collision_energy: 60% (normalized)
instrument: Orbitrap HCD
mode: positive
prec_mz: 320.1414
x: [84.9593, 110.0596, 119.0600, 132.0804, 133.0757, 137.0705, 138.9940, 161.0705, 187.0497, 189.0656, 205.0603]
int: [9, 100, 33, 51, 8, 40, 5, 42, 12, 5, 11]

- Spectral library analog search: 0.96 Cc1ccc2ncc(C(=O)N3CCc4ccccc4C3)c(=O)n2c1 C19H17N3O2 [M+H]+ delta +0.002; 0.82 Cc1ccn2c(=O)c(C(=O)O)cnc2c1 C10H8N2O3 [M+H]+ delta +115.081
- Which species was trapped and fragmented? [M+H]+
- neutral_monoisotopic_mass: 319.1354
- Possible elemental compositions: C10H24Cl2FN5O (-0.2 ppm), C18H22ClNO2 (+0.7 ppm), C16H21N3O2S (-4.1 ppm); 21 CHNOPSFCl formulas within 5 ppm
- What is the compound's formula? C16H21N3O2S
- Calculated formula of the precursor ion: C16H22N3O2S+
